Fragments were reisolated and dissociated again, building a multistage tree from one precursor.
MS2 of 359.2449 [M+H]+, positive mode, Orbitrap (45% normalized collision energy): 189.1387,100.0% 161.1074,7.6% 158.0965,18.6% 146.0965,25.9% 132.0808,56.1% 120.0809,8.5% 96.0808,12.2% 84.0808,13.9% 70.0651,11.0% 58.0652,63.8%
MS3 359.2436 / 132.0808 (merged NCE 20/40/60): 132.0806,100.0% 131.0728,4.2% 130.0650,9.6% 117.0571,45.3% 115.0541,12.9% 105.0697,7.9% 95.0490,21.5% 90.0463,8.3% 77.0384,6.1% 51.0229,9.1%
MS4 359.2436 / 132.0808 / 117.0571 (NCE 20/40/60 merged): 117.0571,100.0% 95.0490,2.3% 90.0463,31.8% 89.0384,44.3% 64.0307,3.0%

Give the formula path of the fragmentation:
C20H31N4O2+, minus C11H21N3O2 gives C9H10N+, minus CH3 gives C8H7N+
FORMULA: C20H30N4O2
SMILES: c1cccc(N2CCCN(CC(=O)N3CCCC(NC(C)=O)C3)CC2)c1
